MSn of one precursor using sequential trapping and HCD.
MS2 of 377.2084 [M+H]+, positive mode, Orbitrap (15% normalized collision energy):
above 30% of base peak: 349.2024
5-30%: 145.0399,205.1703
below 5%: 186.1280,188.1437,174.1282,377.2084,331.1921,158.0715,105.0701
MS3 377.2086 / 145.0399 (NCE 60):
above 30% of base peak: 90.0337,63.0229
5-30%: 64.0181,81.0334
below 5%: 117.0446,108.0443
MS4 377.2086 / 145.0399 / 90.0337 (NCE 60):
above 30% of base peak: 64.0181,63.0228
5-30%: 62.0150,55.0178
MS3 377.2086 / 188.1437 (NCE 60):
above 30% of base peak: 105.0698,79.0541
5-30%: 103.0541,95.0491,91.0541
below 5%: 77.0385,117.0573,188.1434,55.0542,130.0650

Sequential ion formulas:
C21H25N6O+, minus C8H7N5O gives C13H18N+
So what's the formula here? C21H24N6O. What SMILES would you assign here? C(CN1CCC(CNC(=O)c2ccc(-n3cnnn3)cc2)C1)c1ccccc1.
